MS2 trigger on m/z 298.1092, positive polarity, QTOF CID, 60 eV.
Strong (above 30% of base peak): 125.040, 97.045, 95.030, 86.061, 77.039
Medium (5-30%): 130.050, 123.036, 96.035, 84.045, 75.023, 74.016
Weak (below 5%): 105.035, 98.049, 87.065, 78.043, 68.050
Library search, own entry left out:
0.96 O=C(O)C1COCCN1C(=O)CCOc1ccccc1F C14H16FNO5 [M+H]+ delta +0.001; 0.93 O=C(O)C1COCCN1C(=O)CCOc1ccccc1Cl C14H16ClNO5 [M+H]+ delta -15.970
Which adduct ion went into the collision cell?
[M+H]+
Possible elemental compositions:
C14H16FNO5 (+2.3 ppm), C12H13F2N5O2 (-6.1 ppm), C15H17F2NOS (+6.8 ppm), C13H17FN3O2P (-7.8 ppm), C14H17ClFN3O (-8.4 ppm); 32 CHNOPSFCl formulas within 10 ppm
Molecular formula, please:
C14H16FNO5
Which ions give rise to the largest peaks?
97.045 C6H6F+, 95.030 C6H4F+, 86.061 C4H8NO+
Degree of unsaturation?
7
SMILES:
O=C(O)C1CN(C(=O)CCOc2ccccc2F)CCO1
Name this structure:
4-[3-(2-fluorophenoxy)propanoyl]morpholine-2-carboxylic acid
